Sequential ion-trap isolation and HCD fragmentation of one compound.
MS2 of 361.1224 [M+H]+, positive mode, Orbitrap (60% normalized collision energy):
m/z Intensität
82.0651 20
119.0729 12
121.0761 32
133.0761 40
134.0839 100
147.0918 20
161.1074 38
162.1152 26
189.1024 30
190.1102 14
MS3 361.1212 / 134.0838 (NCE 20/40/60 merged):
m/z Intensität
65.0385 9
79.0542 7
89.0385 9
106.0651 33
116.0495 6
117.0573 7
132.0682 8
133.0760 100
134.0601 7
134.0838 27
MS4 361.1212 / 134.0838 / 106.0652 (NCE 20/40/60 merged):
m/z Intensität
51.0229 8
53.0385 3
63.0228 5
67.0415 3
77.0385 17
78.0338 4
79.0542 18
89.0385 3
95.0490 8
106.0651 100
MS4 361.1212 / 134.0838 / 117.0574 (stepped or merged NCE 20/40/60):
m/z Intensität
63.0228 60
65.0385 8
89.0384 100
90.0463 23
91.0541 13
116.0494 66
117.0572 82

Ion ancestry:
C18H21N2O4S+, minus C10H11O4S gives C8H10N2+, minus CH2N gives C7H8N+
C18H21N2O4S+, minus C10H11O4S gives C8H10N2+, minus H3N gives C8H7N+
Q: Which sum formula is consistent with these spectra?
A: C18H20N2O4S
Q: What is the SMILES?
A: COc1ccc(S(=O)(=O)Nc2cccc(N3CCCCC3=O)c2)cc1
